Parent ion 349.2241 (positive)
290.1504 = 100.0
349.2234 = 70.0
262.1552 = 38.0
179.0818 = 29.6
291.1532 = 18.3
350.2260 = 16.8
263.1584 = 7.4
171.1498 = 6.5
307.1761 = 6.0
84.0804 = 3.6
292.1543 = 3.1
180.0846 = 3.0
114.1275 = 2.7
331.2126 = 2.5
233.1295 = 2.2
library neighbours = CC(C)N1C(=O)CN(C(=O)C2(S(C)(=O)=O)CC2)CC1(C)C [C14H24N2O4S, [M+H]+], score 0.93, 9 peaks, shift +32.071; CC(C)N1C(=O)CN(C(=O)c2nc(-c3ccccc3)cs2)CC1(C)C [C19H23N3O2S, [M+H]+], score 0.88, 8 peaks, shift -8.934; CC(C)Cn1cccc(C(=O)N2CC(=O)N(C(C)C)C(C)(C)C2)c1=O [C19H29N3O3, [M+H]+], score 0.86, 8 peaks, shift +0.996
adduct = [M+H]+
candidate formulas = C18H28N4O3 (+2.0 ppm), C16H30F2N4S (+2.6 ppm), C16H25FN8 (-5.2 ppm), C11H25FN10O2 (+6.4 ppm); 22 CHNOPSFCl formulas within 10 ppm
formula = C18H28N4O3
fragments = 290.1504 C15H20N3O3+, 262.1552 C14H20N3O2+, 179.0818 C9H11N2O2+
smiles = CC1Cc2c(C(=O)N3CC(=O)N(C(C)C)C(C)(C)C3)n[nH]c2C(C)O1
instrument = Bruker timsTOF Pro 2
collision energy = 20 eV
ccs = 188.6
